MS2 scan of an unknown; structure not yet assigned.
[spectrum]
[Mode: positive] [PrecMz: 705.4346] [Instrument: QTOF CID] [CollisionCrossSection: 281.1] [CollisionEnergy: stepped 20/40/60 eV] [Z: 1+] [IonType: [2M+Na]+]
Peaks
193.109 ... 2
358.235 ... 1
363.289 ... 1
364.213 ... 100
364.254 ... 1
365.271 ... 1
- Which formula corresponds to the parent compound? C19H27N5O
- What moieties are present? lactam, secondary amine, imidazole
- Connectivity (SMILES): Cn1ccc(CNCC2CCC(=O)N(C3CC3)C2c2nccn2C)c1
